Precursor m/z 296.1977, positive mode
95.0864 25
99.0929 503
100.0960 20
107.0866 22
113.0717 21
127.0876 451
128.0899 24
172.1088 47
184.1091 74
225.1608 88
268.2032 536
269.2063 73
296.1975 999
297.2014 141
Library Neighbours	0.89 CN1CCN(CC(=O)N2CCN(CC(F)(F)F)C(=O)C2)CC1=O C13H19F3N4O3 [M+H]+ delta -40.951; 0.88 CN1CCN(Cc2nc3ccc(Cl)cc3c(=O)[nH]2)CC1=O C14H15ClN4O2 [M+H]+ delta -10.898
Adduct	[M+H]+
Formula	C15H25N3O3
Precursor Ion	C15H26N3O3+
Groups	amide; lactam; tertiary amine; piperazine
Smiles	CN1CCN(CC(=O)NCC23CCCC2OCC3)CC1=O
Instrument	Bruker timsTOF Pro 2
Collision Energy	stepped 20/40/60 eV
Ccs	164.5
